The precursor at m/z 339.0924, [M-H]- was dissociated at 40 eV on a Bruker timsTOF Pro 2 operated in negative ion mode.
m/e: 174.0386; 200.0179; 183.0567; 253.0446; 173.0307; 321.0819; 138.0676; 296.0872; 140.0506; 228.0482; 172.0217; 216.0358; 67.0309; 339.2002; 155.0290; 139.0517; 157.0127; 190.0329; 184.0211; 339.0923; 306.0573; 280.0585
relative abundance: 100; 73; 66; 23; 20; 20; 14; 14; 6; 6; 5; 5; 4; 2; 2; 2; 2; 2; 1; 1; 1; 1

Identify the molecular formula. C17H16N4O2S. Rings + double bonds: 12. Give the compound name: 5-phenyl-2-[2-(1H-pyrazol-1-yl)propanamido]thiophene-3-carboxamide. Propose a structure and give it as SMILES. CC(C(=O)Nc1sc(-c2ccccc2)cc1C(N)=O)n1cccn1.
